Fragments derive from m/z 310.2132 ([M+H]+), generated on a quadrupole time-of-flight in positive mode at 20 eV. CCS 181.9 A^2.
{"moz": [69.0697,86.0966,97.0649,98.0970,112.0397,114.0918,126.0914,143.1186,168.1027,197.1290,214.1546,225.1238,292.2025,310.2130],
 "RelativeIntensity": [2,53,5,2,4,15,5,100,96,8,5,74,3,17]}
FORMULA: C16H27N3O3
SMILES: O=C(CCNC(=O)C1CCCC1)NCC(=O)N1CCCCC1
